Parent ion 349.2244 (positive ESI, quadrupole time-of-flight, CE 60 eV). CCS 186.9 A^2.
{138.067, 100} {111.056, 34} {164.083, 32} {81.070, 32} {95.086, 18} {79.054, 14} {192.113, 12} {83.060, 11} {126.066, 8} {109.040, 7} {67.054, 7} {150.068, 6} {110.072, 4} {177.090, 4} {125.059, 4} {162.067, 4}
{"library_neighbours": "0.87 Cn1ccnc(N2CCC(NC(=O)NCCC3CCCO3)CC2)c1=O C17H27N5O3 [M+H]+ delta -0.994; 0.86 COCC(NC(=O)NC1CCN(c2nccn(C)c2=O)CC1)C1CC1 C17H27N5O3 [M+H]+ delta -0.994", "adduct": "[M+H]+", "formula": "C18H28N4O3", "smiles": "CC1CCC(CCC(=O)NC2CCN(c3nccn(C)c3=O)CC2)O1"}
